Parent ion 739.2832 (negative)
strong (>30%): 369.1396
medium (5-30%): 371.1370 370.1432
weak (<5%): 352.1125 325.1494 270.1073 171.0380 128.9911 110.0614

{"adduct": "[2M-H]-", "neutral_mass": "370.1459", "formula": "C18H24ClFN2O3", "precursor_ion": "C36H47Cl2F2N4O6-", "smiles": "CC(C)CN(Cc1ccc(F)c(Cl)c1)C(=O)C1CCC(C(=O)O)NC1", "name": "5-{[(3-chloro-4-fluorophenyl)methyl](2-methylpropyl)carbamoyl}piperidine-2-carboxylic acid", "instrument": "Bruker timsTOF Pro 2", "collision_energy": "stepped 20/40/60 eV", "ccs": "272.0"}
